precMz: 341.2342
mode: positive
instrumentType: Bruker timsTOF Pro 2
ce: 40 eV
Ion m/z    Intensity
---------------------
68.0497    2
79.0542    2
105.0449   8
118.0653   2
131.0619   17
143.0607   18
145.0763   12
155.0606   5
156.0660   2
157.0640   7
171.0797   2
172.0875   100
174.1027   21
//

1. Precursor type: [M+H]+
2. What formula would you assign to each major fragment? 174.1027 C10H12N3+, 172.0875 C10H10N3+, 143.0607 C9H7N2+
3. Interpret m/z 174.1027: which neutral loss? C10H17NO
4. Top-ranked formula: C20H28N4O
5. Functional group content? secondary amine, pyridine, pyrazole
6. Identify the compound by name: 3-ethoxy-N-{[1-methyl-3-(pyridin-3-yl)-1H-pyrazol-4-yl]methyl}spiro[3.4]octan-1-amine
7. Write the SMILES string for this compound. CCOC1CC(NCc2cn(C)nc2-c2cccnc2)C12CCCC2
